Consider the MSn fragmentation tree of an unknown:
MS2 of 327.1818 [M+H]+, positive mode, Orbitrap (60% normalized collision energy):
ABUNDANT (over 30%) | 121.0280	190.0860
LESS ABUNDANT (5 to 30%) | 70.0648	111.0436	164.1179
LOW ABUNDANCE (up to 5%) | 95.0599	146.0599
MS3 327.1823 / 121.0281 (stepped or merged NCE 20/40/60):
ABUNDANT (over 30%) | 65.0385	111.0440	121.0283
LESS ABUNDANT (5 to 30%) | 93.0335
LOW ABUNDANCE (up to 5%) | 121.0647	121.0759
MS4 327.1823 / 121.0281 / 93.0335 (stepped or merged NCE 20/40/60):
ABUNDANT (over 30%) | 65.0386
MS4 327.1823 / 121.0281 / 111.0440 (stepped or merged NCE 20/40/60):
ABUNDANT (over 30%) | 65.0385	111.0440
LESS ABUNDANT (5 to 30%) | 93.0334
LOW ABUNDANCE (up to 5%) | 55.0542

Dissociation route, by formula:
C18H23N4O2+, minus C11H18N4 gives C7H5O2+, minus CO gives C6H5O+
formula: C18H22N4O2
smiles: CC(C)c1nccc(N2CCN(C(=O)c3cccc(O)c3)CC2)n1
